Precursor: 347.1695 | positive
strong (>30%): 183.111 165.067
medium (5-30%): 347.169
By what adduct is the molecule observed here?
[M+H]+
Which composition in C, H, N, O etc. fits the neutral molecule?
C15H21F3N4O2
Determine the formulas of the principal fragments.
183.111 C7H14F3N2+, 165.067 C8H9N2O2+
Groups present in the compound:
methoxy; tertiary amine; urea; pyridine; piperazine; trifluoromethyl
Please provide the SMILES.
COc1ncc(C)cc1NC(=O)N1CCN(C(C)C(F)(F)F)CC1
Instrument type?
Bruker timsTOF Pro 2
Energy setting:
20 eV
Collision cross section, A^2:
186.0
